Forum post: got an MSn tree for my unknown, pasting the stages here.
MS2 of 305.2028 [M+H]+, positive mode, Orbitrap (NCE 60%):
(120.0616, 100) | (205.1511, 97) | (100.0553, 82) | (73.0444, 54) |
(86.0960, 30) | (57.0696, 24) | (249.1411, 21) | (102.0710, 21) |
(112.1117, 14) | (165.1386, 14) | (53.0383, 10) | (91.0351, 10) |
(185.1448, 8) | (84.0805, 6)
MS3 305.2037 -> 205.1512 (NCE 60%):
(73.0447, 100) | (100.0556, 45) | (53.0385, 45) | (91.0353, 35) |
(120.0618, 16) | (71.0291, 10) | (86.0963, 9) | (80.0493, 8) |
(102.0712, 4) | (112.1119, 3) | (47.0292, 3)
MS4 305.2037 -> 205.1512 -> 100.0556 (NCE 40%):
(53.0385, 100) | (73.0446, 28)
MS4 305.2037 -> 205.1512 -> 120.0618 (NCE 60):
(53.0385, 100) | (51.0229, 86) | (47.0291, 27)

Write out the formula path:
C15H27F2N2O2+ -(C5H8O2)-> C10H19F2N2+ -(C5H12FN)-> C5H7FN+
C15H27F2N2O2+ -(C5H8O2)-> C10H19F2N2+ -(C5H11N)-> C5H8F2N+
1. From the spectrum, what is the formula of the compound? C15H26F2N2O2
2. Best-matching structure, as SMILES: CC(C)(C)OC(=O)N1CCC(N2CCCCC2)C(F)(F)C1
